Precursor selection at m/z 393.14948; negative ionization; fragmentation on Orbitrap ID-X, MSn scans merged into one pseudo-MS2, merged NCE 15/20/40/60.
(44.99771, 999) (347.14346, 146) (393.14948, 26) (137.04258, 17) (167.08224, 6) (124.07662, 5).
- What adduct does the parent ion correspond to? [M+HCOO]-
- Neutral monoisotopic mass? 348.1508
- So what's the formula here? C18H24N2O3S
- Structure, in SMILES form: Cc1noc(C)c1CCC(=O)NCC1(c2ccsc2)CCOCC1
